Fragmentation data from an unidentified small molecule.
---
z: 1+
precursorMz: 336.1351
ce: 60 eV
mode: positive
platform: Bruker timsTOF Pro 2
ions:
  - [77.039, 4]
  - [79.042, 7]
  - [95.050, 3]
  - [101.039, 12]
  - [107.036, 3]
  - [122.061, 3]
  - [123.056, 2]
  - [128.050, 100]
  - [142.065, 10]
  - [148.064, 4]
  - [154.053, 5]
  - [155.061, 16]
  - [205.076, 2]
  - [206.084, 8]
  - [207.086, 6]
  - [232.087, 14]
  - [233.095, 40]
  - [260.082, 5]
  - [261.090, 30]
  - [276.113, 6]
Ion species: [M+H]+. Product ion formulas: 276.113 C17H14N3O+, 260.082 C16H10N3O+, 232.087 C15H10N3+, 155.061 C10H7N2+, 128.050 C9H6N+. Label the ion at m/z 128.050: C9H6N+. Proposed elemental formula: C19H17N3O3. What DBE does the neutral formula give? 13. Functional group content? amide; methoxy; benzene ring; pyridine. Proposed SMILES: O=C(Nc1cc(OC)ccc1NC(C)=O)c1nccc2ccccc12. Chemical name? N-(2-acetamido-5-methoxyphenyl)isoquinoline-1-carboxamide.
